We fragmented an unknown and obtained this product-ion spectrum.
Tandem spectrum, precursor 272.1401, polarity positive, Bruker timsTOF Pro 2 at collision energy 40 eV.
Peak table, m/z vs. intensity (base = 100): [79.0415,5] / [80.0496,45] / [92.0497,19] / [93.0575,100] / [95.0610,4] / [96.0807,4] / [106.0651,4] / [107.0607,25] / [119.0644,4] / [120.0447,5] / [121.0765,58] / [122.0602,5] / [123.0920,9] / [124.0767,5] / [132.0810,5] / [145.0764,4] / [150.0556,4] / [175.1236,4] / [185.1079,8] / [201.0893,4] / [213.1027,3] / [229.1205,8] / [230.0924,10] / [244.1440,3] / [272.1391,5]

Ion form [M+H]+; neutral M computed as 272.1401 - 1.0073 = 271.1328.
Exam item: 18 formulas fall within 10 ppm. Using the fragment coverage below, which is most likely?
C12H18FN3O3 -1.5 ppm, 89%
C15H17N3O2 +2.8 ppm, 99%
C10H18ClN7 +5.9 ppm, 91%
C8H14FN9O +8.4 ppm, 98%
C12H21N3O2S -9.7 ppm, 88%
Equal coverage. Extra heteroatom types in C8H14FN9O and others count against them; C15H17N3O2 stands (+2.8 ppm, RDBE 9).
Annotated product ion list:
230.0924 C12H12N3O2+, loss of C3H6
123.0920 C7H11N2+, loss of C8H7NO2
121.0765 C7H9N2+, loss of C8H9NO2
107.0607 C6H7N2+, loss of C9H11NO2
93.0575 C6H7N+, loss of C9H11N2O2
92.0497 C6H6N+, loss of C9H12N2O2
80.0496 C5H6N+, loss of C10H12N2O2
Structural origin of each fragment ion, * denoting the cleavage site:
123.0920 *N(C)Cc1ccncc1
121.0765 *N(C)Cc1ccncc1
107.0607 *N(*)Cc1ccncc1
93.0575 *Cc1ccncc1
The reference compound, CN(Cc1ccncc1)C(=O)c1onc2c1CCCC2, has the formula C15H17N3O2.
